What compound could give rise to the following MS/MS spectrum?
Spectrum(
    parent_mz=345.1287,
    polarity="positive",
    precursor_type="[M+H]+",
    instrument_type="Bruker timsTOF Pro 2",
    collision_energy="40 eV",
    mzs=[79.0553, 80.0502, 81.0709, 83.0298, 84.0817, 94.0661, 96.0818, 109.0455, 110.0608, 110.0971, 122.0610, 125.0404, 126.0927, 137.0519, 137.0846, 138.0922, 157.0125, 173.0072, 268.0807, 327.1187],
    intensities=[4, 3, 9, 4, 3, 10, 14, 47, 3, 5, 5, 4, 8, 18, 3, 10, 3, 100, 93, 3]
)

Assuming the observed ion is [M+H]+, M is 345.1287 - 1.0073 = 344.1214 Da.
Mass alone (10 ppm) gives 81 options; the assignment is C15H21FN2O4S, error +2.4 ppm, RDBE 6.
Here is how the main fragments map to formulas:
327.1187 C15H20FN2O3S+, loss of water (H2O)
268.0807 C13H15FNO2S+, loss of C2H7NO2
173.0072 C7H6FO2S+, loss of C8H16N2O2
157.0125 C7H6FOS+, loss of C8H16N2O3
126.0927 C7H12NO+, loss of C8H10FNO3S
110.0971 C7H12N+, loss of C8H10FNO4S
109.0455 C7H6F+, loss of C8H16N2O4S; fluorobenzyl
96.0818 C6H10N+, loss of C9H12FNO4S
81.0709 C6H9+, loss of C9H13FN2O4S
Compound: 2-[1-(2-fluoro-6-methylbenzenesulfonyl)-3-hydroxypiperidin-3-yl]-N-methylacetamide. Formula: C15H21FN2O4S. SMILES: CNC(=O)CC1(O)CCCN(S(=O)(=O)c2c(C)cccc2F)C1.
